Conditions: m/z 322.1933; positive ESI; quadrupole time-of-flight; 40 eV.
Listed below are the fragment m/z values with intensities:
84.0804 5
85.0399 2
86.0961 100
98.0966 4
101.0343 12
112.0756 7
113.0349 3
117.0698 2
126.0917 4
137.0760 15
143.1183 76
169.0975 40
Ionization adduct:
[M+H]+
Determine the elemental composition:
C17H24FN3O2
Please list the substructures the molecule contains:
amide; urea; benzene ring; piperidine; aryl fluoride
Compound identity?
3-[2-(4-fluoro-2-methylphenyl)ethyl]-1-[2-oxo-2-(piperidin-1-yl)ethyl]urea
Write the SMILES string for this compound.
Cc1cc(F)ccc1CCNC(=O)NCC(=O)N1CCCCC1
